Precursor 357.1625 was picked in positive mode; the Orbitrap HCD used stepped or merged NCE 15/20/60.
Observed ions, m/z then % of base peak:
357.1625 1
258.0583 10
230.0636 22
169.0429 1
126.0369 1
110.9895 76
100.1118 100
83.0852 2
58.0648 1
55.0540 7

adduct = [M+H]+
neutral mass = 356.1558
formula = C20H24N2O2S
groups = amide, benzene ring, thiophene
smiles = CC(C)C1CN(C(=O)C(Cc2ccccc2)NC(=O)c2cccs2)C1
